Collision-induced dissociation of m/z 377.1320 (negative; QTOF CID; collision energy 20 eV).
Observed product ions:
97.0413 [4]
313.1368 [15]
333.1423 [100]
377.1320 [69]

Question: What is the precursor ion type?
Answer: [M-H]-
Question: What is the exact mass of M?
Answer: 378.1391
Question: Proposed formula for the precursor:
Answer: C19H19F2N2O4-
Question: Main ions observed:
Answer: 333.1423 C18H19F2N2O2-; 97.0413 C4H5N2O-
Question: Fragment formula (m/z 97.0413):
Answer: C4H5N2O-
Question: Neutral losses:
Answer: CO2 (carbon dioxide) to 333.1423
Question: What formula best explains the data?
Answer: C19H20F2N2O4
Question: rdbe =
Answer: 10
Question: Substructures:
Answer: carboxylic acid; alcohol; tertiary amine; benzene ring; piperidine; pyrrolidine; aryl fluoride
Question: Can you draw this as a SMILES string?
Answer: O=C(O)c1coc(CN2C3CCC2CC(O)(Cc2ccc(F)cc2F)C3)n1
